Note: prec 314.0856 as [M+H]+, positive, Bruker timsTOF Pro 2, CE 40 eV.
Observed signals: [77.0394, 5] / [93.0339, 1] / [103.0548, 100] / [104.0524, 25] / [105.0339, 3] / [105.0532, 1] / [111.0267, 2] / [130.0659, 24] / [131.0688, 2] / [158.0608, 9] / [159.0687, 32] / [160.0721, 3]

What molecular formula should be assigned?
C17H15NO3S
Structure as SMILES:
COc1ccccc1S(=O)Cc1coc(-c2ccccc2)n1
